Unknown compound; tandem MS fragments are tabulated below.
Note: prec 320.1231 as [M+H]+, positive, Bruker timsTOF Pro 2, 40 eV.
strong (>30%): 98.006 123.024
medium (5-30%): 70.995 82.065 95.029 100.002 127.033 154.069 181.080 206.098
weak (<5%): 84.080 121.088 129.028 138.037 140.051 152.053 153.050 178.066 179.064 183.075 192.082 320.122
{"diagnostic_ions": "84.080 = tetrahydropyridinium (piperidine type)", "formula": "C16H18FN3OS", "rdbe": "9", "groups": "amide, tertiary amine, benzene ring, piperidine, thiazole, aryl fluoride", "smiles": "O=C(NC1CCN(Cc2cscn2)CC1)c1ccc(F)cc1"}
